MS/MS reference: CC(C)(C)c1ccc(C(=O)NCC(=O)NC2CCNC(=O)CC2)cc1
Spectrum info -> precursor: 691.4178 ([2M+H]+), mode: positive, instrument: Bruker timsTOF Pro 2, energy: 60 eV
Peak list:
129.103 10 C6H13N2O+
161.097 100 C11H13O+
190.125 2 C12H16NO+
218.118 22 C13H16NO2+
328.202 63 C19H26N3O2+
